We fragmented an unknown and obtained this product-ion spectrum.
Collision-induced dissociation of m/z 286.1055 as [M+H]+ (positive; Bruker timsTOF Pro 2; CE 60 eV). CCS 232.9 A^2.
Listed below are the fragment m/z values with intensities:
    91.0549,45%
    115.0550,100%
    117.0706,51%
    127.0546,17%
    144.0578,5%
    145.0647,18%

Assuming [M+H]+, subtracting the adduct gives 286.1055 - 1.0073 = 285.0982 Da for the neutral.
Accurate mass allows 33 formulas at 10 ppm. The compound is C14H14F3NO2 (+2.0 ppm, 7 rings plus double bonds).
Proposed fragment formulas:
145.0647 C10H9O+, loss of C4H6F3NO
127.0546 C10H7+, loss of C4H8F3NO2
Suggested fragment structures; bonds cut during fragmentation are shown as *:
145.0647 *C(C)c1cc2ccccc2o1
Matched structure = N-[1-(1-benzofuran-2-yl)ethyl]-3,3,3-trifluoro-N-methylpropanamide, C14H14F3NO2, CC(c1cc2ccccc2o1)N(C)C(=O)CC(F)(F)F
